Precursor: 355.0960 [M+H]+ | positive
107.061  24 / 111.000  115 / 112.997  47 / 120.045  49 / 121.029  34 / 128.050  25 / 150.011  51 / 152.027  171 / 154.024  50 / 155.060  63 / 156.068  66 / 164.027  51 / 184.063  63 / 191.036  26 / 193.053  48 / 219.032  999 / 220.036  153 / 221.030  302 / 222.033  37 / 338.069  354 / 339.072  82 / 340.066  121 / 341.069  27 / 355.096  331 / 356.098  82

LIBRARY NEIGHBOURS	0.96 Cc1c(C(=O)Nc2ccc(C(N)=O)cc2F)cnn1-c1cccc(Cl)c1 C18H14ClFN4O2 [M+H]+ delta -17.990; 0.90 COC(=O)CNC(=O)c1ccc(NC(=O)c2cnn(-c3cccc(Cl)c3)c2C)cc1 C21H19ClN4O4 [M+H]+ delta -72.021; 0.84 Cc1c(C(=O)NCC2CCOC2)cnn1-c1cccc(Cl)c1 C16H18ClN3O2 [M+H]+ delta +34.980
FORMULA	C18H15ClN4O2
SMILES	Cc1c(C(=O)Nc2ccc(C(N)=O)cc2)cnn1-c1cccc(Cl)c1
INSTRUMENT	Bruker timsTOF Pro 2
COLLISION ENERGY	20/40/60 eV combined
CCS	195.9
